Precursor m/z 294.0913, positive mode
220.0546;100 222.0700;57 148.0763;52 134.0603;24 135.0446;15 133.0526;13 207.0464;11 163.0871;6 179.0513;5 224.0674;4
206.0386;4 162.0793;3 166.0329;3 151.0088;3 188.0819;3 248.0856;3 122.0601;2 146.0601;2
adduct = [M+H]+
candidate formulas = C13H15N3O3S (+2.1 ppm), C8H10F3N7O2 (-2.7 ppm), C11H20NO4PS (-3.6 ppm), C10H13F2N3O5 (+5.8 ppm); 42 CHNOPSFCl formulas within 10 ppm
formula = C13H15N3O3S
precursor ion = C13H16N3O3S+
fragments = 222.0700 C10H12N3OS+; 220.0546 C10H10N3OS+; 206.0386 C9H8N3OS+
smiles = COc1ccc(-c2nnc(SC(C)C(=O)O)n2C)cc1
instrument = Bruker timsTOF Pro 2
collision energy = 40 eV
ccs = 165.0
